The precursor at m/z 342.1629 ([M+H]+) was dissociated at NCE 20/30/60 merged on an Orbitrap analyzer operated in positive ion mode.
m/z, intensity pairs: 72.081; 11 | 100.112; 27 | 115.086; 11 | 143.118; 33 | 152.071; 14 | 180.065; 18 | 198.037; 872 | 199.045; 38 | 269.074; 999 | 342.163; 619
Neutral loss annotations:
C4H11N (diethylamine) to 269.074
Formula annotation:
C19H23N3OS
Calc. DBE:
10
Which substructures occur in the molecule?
tertiary amine, urea, benzene ring
Propose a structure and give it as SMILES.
CCN(CC)CCNC(=O)N1c2ccccc2Sc2ccccc21
Structure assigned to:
N-[2-(diethylamino)ethyl]-10H-phenothiazine-10-carboxamide
